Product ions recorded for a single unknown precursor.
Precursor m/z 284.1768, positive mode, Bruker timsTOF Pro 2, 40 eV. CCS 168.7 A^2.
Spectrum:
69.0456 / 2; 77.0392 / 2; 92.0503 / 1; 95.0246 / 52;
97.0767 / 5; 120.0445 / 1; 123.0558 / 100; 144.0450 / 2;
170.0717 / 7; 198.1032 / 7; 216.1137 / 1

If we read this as [M+H]+, the neutral should be 284.1768 - 1.0073 = 283.1695 Da.
Searched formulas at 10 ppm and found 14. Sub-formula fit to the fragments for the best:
C14H22FN3O2 -0.3 ppm, 96%
C17H21N3O +3.7 ppm, 100%
C10H18FN9 +9.2 ppm, 95%
Scoring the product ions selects C17H21N3O (mass error +3.7 ppm, RDBE 9).
Consistent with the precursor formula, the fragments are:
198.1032 C12H12N3+, loss of C5H10O
170.0717 C10H8N3+, loss of C7H14O
123.0558 C6H7N2O+, loss of C11H15N
97.0767 C5H9N2+, loss of C12H13NO
95.0246 C4H3N2O+, loss of C13H19N
Identified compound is N-(cyclobutylmethyl)-1-ethyl-N-phenyl-1H-pyrazole-4-carboxamide; C17H21N3O; CCn1cc(C(=O)N(CC2CCC2)c2ccccc2)cn1
